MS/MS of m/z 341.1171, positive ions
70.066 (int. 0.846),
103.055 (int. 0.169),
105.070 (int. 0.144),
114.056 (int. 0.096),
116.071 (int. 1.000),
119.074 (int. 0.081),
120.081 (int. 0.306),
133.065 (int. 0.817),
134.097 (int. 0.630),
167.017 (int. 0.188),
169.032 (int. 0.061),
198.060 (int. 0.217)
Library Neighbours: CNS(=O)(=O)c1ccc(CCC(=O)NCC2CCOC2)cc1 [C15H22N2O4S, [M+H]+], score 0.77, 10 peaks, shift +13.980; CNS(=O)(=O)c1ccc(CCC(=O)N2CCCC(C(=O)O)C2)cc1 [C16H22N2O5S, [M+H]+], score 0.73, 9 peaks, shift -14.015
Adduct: [M+H]+
Formula: C15H20N2O5S
Fragments: 133.065 C9H9O+; 116.071 C5H10NO2+; 70.066 C4H8N+
Diagnostic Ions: 70.066 = pyrrolinium (proline/pyrrolidine immonium)
Smiles: CNS(=O)(=O)c1ccc(CCC(=O)N2CCCC2C(=O)O)cc1
Name: (2R)-1-{3-[4-(methylsulfamoyl)phenyl]propanoyl}pyrrolidine-2-carboxylic acid
Instrument: Bruker timsTOF Pro 2
Collision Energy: 40 eV
Ccs: 166.1
